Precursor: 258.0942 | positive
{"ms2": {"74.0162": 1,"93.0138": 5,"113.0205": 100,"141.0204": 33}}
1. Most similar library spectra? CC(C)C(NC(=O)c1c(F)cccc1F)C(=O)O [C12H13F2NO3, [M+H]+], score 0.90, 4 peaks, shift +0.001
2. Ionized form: [M+H]+
3. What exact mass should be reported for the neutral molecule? 257.0863
4. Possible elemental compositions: C15H15NOS (-2.0 ppm), C12H13F2NO3 (+2.2 ppm), C9H18Cl2FN3 (+2.9 ppm), C8H12FN7S (+4.0 ppm), C9H20ClNO3S (+6.5 ppm); 17 CHNOPSFCl formulas within 10 ppm
5. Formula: C12H13F2NO3
6. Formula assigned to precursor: C12H14F2NO3+
7. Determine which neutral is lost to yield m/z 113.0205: C6H11NO3
8. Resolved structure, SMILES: CCCN(CC(=O)O)C(=O)c1cccc(F)c1F
9. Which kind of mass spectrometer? Bruker timsTOF Pro 2
10. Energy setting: 60 eV
11. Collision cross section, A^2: 149.8
